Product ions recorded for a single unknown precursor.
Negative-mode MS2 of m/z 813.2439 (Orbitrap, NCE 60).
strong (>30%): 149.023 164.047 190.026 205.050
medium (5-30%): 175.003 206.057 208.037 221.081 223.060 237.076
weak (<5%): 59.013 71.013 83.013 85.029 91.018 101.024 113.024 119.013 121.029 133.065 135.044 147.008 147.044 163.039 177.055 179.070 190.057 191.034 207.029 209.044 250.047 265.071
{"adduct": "[M+HCOO]-", "formula": "C35H44O19", "smiles": "COc1cc(C=CC(=O)OCC2OC(OC3(CO)OC(CO)C(O)C3OC(=O)C=Cc3cc(OC)c(OC)c(OC)c3)C(O)C(O)C2O)cc(OC)c1O", "name": "Tenuifoliside C", "reported_from": "Polygala tenuifolia, Polygala sibirica, Polygala glomerata, Polygala amarella, among others"}
